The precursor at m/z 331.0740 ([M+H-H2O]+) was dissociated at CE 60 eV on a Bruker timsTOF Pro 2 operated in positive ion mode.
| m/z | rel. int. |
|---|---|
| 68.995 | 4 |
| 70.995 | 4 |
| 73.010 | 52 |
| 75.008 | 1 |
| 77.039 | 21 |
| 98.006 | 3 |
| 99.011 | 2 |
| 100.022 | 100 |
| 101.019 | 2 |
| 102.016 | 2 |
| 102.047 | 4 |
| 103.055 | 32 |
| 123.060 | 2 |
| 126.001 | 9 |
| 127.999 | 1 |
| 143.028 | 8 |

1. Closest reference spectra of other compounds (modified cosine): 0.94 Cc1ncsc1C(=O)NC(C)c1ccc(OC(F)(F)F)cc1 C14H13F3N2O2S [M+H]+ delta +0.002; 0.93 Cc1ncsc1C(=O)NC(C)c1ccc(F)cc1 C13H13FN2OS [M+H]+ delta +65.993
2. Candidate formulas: C10H19Cl2FN4O4 (+1.6 ppm), C16H16N2O5S (-2.0 ppm), C11H16N4O7S (+9.5 ppm); 113 CHNOPSFCl formulas within 10 ppm
3. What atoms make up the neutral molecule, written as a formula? C16H16N2O5S
4. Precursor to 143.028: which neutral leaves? C11H8O3
5. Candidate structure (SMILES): COCc1nc(C(=O)NC(C(=O)O)c2ccc3c(c2)CCO3)cs1
